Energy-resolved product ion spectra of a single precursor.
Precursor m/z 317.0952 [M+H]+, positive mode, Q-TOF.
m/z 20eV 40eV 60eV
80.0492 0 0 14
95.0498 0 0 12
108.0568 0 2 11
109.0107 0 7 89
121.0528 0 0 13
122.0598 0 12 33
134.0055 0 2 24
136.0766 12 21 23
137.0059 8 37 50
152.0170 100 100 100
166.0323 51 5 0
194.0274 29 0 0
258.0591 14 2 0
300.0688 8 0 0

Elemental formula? C16H16N2O3S. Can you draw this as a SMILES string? COc1ccc(NC(=O)c2ccccc2SCC(N)=O)cc1. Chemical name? 2-[(carbamoylmethyl)sulfanyl]-N-(4-methoxyphenyl)benzamide.
